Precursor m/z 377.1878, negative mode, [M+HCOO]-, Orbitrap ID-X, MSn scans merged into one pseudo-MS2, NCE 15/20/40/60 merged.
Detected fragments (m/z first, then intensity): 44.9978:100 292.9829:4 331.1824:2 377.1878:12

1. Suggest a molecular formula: C19H25FN2O2
2. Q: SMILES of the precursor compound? O=C(NC1CCc2c(F)cccc21)NC1CCCC12CCOCC2
